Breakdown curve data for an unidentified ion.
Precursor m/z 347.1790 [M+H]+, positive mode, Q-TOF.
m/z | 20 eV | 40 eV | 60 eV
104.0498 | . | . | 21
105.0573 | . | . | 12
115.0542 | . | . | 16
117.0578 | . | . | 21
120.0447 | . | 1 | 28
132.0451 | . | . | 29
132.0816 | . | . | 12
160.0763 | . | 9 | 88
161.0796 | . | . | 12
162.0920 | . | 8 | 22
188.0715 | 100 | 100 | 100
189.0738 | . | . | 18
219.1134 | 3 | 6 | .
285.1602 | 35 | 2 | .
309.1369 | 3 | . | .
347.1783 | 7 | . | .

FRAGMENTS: 285.1602 C17H21N2O2+, 188.0715 C11H10NO2+, 162.0920 C10H12NO+, 160.0763 C10H10NO+, 132.0816 C9H10N+, 132.0451 C8H6NO+, 120.0447 C7H6NO+, 117.0578 C8H7N+
FORMULA: C19H26N2O2S
SMILES: N(C)(C(=O)c1ccc(N2CCCC2=O)cc1)C1CCC(SCC)C1
NAME: N-[3-(ethylsulfanyl)cyclopentyl]-N-methyl-4-(2-oxopyrrolidin-1-yl)benzamide
